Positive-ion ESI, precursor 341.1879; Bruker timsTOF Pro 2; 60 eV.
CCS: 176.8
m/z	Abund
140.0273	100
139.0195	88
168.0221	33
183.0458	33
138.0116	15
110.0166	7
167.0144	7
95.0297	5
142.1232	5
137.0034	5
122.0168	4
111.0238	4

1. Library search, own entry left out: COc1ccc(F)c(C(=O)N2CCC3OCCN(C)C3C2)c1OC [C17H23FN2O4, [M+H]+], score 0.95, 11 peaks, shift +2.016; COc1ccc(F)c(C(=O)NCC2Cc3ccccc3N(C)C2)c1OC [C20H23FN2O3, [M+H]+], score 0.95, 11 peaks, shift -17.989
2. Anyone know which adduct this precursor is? [M+H]+
3. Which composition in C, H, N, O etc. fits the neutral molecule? C17H25FN2O4
4. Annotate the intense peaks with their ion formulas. 183.0458 C9H8FO3+, 140.0273 C7H5FO2+, 139.0195 C7H4FO2+, 138.0116 C7H3FO2+, 110.0166 C6H3FO+
5. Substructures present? amide; methoxy; tertiary amine; benzene ring; piperidine; aryl fluoride
6. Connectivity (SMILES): COCCN1CCC(NC(=O)c2c(F)ccc(OC)c2OC)CC1
